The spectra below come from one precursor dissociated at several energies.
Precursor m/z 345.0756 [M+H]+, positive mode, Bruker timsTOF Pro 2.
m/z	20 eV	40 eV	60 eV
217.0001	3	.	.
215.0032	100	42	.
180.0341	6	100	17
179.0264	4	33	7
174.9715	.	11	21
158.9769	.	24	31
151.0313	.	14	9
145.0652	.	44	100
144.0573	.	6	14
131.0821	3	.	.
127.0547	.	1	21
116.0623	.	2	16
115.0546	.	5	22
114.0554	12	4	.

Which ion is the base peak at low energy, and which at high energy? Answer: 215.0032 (C10H9Cl2O+) and 145.0652 (C10H9O+), respectively.
What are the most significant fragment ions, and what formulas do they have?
215.0032 C10H9Cl2O+, 179.0264 C10H8ClO+, 174.9715 C7H5Cl2O+, 158.9769 C7H5Cl2+, 151.0313 C9H8Cl+, 145.0652 C10H9O+, 114.0554 C5H8NO2+
What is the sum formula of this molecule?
C15H18Cl2N2O3
In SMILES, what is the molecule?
c12ccc(Cl)c(Cl)c1OCCCC2NC(=O)CNC(=O)CC
